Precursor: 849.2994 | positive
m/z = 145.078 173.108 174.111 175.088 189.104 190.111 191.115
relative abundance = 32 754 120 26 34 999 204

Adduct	[2M+H]+
Formula	C23H24N2O4S
Fragments	190.111 C11H14N2O+; 189.104 C11H13N2O+; 173.108 C11H13N2+
Smiles	CCOc1ccc(S(=O)(=O)N2CCCc3cccc(NC(C)=O)c32)c2ccccc12
Instrument	Bruker timsTOF Pro 2
Collision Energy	60 eV
Ccs	282.1
